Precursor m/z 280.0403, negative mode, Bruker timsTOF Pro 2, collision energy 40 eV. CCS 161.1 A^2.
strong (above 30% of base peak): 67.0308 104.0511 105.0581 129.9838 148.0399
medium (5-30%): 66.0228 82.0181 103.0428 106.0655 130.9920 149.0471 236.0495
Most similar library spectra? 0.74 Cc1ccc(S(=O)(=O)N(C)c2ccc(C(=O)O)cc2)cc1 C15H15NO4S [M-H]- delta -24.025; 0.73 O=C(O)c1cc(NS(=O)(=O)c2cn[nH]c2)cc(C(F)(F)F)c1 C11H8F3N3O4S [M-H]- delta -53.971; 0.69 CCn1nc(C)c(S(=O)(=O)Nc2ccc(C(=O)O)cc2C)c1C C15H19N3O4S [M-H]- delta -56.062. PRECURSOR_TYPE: [M-H]-. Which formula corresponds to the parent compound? C11H11N3O4S. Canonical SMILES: [nH]1cc(S(=O)(=O)Nc2ccc(C(=O)O)c(C)c2)cn1.
